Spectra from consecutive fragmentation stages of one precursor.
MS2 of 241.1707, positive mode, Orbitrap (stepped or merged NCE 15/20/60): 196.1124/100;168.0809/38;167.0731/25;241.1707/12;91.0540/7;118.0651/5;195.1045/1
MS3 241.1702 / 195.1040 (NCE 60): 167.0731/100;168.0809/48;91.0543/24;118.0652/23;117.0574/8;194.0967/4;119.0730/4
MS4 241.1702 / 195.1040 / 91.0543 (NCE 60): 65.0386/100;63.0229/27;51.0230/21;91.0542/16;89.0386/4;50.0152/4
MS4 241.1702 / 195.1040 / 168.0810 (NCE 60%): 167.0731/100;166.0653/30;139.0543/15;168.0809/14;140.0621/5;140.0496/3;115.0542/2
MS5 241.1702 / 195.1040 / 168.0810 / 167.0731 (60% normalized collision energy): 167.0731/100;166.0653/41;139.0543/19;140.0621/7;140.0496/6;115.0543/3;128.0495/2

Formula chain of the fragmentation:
C16H21N2+, minus C2H8N gives C14H13N+, minus C7H6N gives C7H7+
C16H21N2+, minus C2H8N gives C14H13N+, minus C2H3 gives C12H10N+, minus H gives C12H9N+
Adduct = [M+H]+
Formula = C16H20N2
Class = Pheniramines
Smiles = CN(C)CCC(c1ccccc1)c1ccccn1
